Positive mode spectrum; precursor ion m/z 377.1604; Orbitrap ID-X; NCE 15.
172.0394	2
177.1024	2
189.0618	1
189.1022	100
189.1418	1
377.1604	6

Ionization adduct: [M+H-H2O]+
Chemical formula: C21H22N4O4
Predicted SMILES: C1CC2(CCN1C(=O)c1ccc(-c3cnco3)cc1)CC(O)c1nn(C)cc1O2
